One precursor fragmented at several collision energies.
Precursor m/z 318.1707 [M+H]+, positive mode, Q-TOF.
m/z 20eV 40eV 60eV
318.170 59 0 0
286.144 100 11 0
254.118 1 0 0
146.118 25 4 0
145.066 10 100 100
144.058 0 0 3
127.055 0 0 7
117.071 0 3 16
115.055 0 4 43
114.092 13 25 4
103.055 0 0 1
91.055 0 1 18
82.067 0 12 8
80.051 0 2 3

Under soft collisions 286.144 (C17H20NO3+) leads; under hard collisions 145.066 (C10H9O+) leads.
1. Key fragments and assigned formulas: 286.144 C17H20NO3+, 146.118 C7H16NO2+, 145.066 C10H9O+, 117.071 C9H9+, 115.055 C9H7+, 114.092 C6H12NO+, 91.055 C7H7+, 82.067 C5H8N+
2. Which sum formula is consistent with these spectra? C18H23NO4
3. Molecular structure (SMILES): COCC1CC(OC)CN1C(=O)Cc1c(C)oc2ccccc12
